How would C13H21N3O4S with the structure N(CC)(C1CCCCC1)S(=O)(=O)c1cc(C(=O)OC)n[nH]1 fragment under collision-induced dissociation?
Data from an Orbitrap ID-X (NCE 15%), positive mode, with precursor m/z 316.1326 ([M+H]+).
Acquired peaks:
234.0543 = 100
220.0386 = 81
79.0209 = 16
202.0286 = 3
83.0852 = 2
